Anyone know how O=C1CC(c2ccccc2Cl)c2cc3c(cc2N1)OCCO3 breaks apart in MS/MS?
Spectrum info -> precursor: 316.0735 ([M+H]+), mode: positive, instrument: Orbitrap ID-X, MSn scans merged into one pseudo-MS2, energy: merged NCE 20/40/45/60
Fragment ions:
ProductMz	316.0735	238.0862	204.0654	186.0548	154.0649	274.0630	178.0498	150.0548	212.0706	137.0148	165.0099	114.0337	152.0703	166.0651	120.0442	148.0391
int	100	50	48	16	11	10	10	8	8	7	6	6	6	5	4	4
